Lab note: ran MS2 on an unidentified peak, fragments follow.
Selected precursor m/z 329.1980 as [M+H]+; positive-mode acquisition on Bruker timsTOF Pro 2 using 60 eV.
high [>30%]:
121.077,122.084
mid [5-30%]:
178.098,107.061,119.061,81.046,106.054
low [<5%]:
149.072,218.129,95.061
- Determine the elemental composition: C18H24N4O2
- SMILES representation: CC1(C(=O)NC2C3CN(C(=O)C4CCCc5nccn54)CC32)CC1
